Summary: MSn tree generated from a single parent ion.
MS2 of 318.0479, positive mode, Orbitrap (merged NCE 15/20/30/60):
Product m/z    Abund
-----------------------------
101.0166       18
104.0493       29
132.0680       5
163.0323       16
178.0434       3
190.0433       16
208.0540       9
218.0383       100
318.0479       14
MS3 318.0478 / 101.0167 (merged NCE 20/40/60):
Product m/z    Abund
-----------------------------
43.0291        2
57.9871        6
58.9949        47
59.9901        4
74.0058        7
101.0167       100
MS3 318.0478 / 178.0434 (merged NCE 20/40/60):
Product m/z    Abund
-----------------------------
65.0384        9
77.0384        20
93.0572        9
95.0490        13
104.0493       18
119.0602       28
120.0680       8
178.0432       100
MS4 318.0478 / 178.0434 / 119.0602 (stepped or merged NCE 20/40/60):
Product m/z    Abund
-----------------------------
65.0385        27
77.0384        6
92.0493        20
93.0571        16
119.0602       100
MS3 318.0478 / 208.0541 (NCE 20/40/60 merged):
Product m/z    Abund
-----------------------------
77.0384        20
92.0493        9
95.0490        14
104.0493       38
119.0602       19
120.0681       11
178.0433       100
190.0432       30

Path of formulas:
C13H12N5OS2+, minus C10H7N3OS gives C3H5N2S+
C13H12N5OS2+, minus C5H4N2OS gives C8H8N3S+, minus CHNS gives C7H7N2+
adduct	[M+H]+
formula	C13H11N5OS2
smiles	O=C(CSc1ncn(-c2ccccc2)n1)Nc1nccs1
